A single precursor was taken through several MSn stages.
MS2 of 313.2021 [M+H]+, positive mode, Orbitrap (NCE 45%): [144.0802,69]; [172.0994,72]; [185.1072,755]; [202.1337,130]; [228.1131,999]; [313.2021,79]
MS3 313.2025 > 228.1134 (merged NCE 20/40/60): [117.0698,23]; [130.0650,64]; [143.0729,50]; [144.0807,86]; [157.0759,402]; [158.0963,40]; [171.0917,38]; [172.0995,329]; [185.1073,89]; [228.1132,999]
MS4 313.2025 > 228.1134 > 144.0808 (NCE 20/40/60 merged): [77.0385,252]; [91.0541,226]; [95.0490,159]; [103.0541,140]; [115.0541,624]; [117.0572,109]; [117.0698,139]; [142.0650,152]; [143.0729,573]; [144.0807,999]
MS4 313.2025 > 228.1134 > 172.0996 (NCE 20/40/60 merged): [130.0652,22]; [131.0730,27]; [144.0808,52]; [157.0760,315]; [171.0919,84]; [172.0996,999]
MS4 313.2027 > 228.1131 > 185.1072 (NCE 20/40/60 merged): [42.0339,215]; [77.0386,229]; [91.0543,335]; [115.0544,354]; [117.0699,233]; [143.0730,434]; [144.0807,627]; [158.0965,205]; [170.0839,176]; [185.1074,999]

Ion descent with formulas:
C18H25N4O+ -(C5H11N)-> C13H14N3O+ -(C2H2NO)-> C11H12N2+
C18H25N4O+ -(C5H11N)-> C13H14N3O+ -(CHNO)-> C12H13N2+
Question: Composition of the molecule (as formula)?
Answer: C18H24N4O
Question: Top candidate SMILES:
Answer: Cn1nccc1-c1ccc(CCNC(=O)NC2CCCC2)cc1
Question: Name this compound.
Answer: 3-cyclopentyl-1-{2-[4-(1-methyl-1H-pyrazol-5-yl)phenyl]ethyl}urea
